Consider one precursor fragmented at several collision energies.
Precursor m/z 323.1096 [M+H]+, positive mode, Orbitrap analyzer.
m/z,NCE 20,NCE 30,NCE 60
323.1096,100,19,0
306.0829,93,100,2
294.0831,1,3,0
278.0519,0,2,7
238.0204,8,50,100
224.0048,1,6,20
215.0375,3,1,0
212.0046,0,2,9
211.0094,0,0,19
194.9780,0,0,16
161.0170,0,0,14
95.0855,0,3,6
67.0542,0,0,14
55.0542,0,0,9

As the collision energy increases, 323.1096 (C15H20ClN4S+) gives way to 238.0204 (C10H9ClN3S+) as the dominant ion.
fragments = 306.0829 C15H17ClN3S+, 238.0204 C10H9ClN3S+, 224.0048 C9H7ClN3S+, 194.9780 C8H4ClN2S+, 161.0170 C8H5N2S+, 67.0542 C5H7+
formula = C15H19ClN4S
name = 1-{1-[6-(5-chlorothiophen-2-yl)pyridazin-3-yl]piperidin-3-yl}ethan-1-amine
smiles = CC(N)C1CCCN(c2ccc(-c3ccc(Cl)s3)nn2)C1
